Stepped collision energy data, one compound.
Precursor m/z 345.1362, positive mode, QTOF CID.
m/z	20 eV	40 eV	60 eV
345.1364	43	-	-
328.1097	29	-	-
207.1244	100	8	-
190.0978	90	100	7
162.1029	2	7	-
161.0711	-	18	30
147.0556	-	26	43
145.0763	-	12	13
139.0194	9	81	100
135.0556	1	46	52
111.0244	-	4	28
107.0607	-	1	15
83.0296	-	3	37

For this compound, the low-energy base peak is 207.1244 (C10H15N4O+) and the high-energy base peak is 139.0194 (C7H4FO2+).
What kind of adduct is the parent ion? [M+H]+
Chemical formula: C17H17FN4O3
Tentative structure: NC(=O)c1cccnc1N1CCN(C(=O)c2ccc(F)cc2O)CC1
